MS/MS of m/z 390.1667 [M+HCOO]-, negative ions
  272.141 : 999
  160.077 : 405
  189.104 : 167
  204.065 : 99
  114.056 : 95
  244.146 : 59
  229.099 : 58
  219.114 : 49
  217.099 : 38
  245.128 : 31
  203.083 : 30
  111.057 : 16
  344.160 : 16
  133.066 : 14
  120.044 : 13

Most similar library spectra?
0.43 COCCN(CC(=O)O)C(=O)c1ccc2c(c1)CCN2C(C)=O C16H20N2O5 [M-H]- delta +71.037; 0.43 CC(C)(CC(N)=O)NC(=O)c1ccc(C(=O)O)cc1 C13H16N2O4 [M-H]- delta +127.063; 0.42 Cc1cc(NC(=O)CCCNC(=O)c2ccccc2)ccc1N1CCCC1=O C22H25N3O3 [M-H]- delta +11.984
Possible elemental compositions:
C18H23N3O4 (-1.0 ppm), C9H28N7O3PS (-7.8 ppm), C14H27N5OS2 (+8.1 ppm); 48 CHNOPSFCl formulas within 10 ppm
What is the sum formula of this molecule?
C18H23N3O4
What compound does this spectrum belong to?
N-cyclopropyl-4-[4-(2-hydroxypropanoyl)piperazine-1-carbonyl]benzamide
SMILES:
CC(O)C(=O)N1CCN(C(=O)c2ccc(C(=O)NC3CC3)cc2)CC1
MS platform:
Bruker timsTOF Pro 2
Which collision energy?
40 eV
CCS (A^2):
194.7
